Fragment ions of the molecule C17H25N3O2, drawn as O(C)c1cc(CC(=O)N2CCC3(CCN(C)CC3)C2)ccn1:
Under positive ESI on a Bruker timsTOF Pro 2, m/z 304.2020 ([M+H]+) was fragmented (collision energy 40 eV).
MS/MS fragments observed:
ions = [(181.1335, 100, "C10H17N2O+"), (150.0552, 96, "C8H8NO2+"), (304.2025, 39, "C17H26N3O2+"), (155.1542, 28, "C9H19N2+"), (138.1279, 13, "C9H16N+"), (122.0599, 8, "C7H8NO+"), (94.0657, 6, "C6H8N+"), (153.1019, 5, "C8H13N2O+"), (110.0960, 5, "C7H12N+"), (118.0286, 4, "C7H4NO+"), (95.0857, 3, "C7H11+"), (96.0815, 3, "C6H10N+"), (124.1108, 3, "C8H14N+")]
CCS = 182.3
